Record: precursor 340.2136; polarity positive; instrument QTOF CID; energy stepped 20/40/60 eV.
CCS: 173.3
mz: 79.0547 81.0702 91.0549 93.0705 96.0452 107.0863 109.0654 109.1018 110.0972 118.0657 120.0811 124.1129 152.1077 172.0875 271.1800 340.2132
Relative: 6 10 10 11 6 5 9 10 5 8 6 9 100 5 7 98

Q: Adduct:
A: [M+H]+
Q: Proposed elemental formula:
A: C19H25N5O
Q: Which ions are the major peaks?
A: 152.1077 C9H14NO+; 109.1018 C8H13+; 93.0705 C7H9+; 91.0549 C7H7+; 81.0702 C6H9+
Q: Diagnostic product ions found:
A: 91.0549 = benzyl/tropylium
Q: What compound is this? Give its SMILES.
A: n1cnn(Cc2ccc(CNC(=O)CC3CC4CCC(C3)N4)cc2)c1
